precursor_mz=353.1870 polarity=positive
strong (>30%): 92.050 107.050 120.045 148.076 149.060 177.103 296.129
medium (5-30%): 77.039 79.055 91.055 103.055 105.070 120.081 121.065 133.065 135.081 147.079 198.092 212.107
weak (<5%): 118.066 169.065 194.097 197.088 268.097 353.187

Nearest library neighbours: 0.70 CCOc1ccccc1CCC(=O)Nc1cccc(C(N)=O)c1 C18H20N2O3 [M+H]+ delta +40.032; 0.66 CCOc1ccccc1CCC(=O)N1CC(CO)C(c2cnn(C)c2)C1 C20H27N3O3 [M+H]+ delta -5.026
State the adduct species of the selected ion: [M+H]+
Formula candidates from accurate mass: C14H24N8OS (+1.0 ppm), C20H29ClO3 (-2.3 ppm), C21H24N2O3 (+2.9 ppm), C16H33ClN2S2 (+6.7 ppm), C15H29ClN2O5 (+9.2 ppm); 48 CHNOPSFCl formulas within 10 ppm
Best-fit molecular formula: C21H24N2O3
Assigned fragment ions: 296.129 C18H18NO3+; 177.103 C10H13N2O+; 149.060 C9H9O2+; 148.076 C9H10NO+; 120.045 C7H6NO+; 107.050 C7H7O+; 92.050 C6H6N+; 91.055 C7H7+
Please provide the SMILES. CCOc1ccccc1CCC(=O)Nc1cccc(C(=O)NC2CC2)c1
Instrument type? Bruker timsTOF Pro 2
Which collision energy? stepped 20/40/60 eV
CCS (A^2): 191.6
